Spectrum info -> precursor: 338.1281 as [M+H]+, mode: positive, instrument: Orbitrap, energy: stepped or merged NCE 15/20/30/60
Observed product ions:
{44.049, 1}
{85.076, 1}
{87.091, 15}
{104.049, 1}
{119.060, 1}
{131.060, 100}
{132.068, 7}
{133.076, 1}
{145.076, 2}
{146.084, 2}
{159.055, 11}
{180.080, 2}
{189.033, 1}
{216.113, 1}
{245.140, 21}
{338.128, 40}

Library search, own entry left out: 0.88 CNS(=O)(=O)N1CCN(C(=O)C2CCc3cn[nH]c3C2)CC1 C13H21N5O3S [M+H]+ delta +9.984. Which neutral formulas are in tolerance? C14H19N5O3S (-0.1 ppm), C22H15N3O (-2.0 ppm), C11H17F2N5O5 (+3.1 ppm); 29 CHNOPSFCl formulas within 5 ppm. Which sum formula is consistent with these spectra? C14H19N5O3S. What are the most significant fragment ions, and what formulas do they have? 245.140 C13H17N4O+, 131.060 C8H7N2+, 87.091 C4H11N2+. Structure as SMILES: CNS(=O)(=O)N1CCN(C(=O)Cc2c[nH]c3ncccc23)CC1.
